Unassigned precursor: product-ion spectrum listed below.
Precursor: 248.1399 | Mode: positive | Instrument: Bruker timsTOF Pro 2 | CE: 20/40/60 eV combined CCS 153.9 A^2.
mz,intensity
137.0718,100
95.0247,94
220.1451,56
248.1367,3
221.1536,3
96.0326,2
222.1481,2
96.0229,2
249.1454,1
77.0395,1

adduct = [M+H-CH3OH]+
fragments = 220.1451 C12H18N3O+; 137.0718 C7H9N2O+; 95.0247 C4H3N2O+
neutral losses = CO (carbon monoxide) to 220.1451
formula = C14H21N3O3
rdbe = 6
smiles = COC(=O)C1CCCCN1C(=O)c1ccn(C(C)C)n1
